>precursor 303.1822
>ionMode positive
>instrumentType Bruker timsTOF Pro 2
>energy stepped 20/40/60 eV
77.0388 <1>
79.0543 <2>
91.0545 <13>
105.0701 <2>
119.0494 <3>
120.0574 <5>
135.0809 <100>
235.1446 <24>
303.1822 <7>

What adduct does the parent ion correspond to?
[M+H]+
Determine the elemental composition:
C16H22N4O2
Translate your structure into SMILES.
COc1ccc(CNC(=O)NCCCn2ccnc2)cc1C
Library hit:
3-[3-(1H-imidazol-1-yl)propyl]-1-[(4-methoxy-3-methylphenyl)methyl]urea
